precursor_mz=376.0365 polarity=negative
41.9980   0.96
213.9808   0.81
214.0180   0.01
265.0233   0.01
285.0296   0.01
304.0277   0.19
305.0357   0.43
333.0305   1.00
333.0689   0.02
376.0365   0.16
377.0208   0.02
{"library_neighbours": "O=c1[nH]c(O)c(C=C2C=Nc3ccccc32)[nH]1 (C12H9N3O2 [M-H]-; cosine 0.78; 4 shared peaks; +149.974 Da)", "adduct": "[M-H]-", "formula": "C17H10F3N3O2S", "diagnostic_ions": "41.9980 = cyanate", "groups": "benzene ring, pyridine, thiophene, pyrimidine, trifluoromethyl", "name": "7-benzyl-9-(trifluoromethyl)pyrido[3',2':4,5]thieno[3,2-d]pyrimidine-2,4-diol", "smiles": "O=c1[nH]c(=O)c2sc3nc(Cc4ccccc4)cc(C(F)(F)F)c3c2[nH]1", "instrument": "Orbitrap ID-X", "collision_energy": "NCE 45"}
